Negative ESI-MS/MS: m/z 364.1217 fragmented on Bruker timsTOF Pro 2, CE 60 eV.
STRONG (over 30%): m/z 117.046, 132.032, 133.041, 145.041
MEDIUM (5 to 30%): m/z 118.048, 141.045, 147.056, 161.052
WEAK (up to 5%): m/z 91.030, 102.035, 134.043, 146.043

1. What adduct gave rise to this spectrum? [M-H]-
2. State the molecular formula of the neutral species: C19H16FN5O2
3. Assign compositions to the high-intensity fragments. 161.052 C9H6FN2-, 147.056 C8H7N2O-, 145.041 C8H5N2O-, 141.045 C9H5N2-, 133.041 C7H5N2O-, 117.046 C7H5N2-
4. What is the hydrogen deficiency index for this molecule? 14
5. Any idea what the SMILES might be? n1ccn(-c2ccc(CNC(=O)Cn3c(=O)[nH]c4ccccc43)cc2F)c1
